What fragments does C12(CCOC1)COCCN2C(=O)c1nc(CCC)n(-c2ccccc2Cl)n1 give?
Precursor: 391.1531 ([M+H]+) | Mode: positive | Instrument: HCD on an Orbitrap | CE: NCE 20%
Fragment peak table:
  Peak m/z  abundance        ion
--------------------------------
    57.070          4      C4H9+
    71.085          7     C5H11+
    83.049         99     C5H7O+
   126.091         15   C7H12NO+
   149.023         35
   167.033          9
   266.068         11
   291.101         11 C14H16ClN4O+
   309.111         15 C14H18ClN4O2+
   391.153        100 C19H24ClN4O3+
